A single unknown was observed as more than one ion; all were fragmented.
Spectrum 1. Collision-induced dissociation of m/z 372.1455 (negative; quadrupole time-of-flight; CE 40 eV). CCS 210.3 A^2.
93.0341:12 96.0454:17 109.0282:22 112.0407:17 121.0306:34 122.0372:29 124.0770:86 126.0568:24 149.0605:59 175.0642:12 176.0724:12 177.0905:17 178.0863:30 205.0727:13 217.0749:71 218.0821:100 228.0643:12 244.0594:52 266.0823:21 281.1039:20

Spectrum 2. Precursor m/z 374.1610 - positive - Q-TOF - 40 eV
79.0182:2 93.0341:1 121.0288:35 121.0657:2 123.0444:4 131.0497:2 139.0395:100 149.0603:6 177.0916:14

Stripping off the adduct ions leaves 373.1528 from 372.1455 as [M-H]-; 373.1537 from 374.1610 as [M+H]+.
1. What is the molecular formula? C20H23NO6
2. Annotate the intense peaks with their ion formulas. from the [M+H]+ precursor, 177.0916 C11H13O2+, 149.0603 C9H9O2+, 139.0395 C7H7O3+, 123.0444 C7H7O2+, 121.0288 C7H5O2+
3. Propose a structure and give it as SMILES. CCOc1cccc2c1OCC(C(=O)N(C)Cc1cc(C(=O)O)c(C)o1)C2
